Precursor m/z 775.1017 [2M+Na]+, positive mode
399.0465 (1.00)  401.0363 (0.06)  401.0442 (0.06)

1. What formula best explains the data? C17H16N2O4S2
2. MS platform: Bruker timsTOF Pro 2
3. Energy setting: 20 eV
4. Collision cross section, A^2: 256.9
